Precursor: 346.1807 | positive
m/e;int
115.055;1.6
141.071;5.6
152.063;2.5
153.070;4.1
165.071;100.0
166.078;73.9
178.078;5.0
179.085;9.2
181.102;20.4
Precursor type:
[M+H]+
MolecularFormula:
C23H23NO2
Structure, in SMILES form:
Cc1ccc(-c2cccc(CNC(Cc3ccccc3)C(=O)O)c2)cc1
MS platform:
Bruker timsTOF Pro 2
Collision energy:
60 eV
Collision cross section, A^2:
186.4
